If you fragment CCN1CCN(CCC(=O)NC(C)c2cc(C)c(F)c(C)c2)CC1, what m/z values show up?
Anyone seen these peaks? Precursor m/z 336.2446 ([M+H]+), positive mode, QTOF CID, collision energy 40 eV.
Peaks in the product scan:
Major, > 30 %: 127.124 84.081
Moderate, 5–30 %: 151.092 70.065 98.084
Minor, ≤ 5 %: 112.100 131.086
CCS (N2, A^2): 191.1
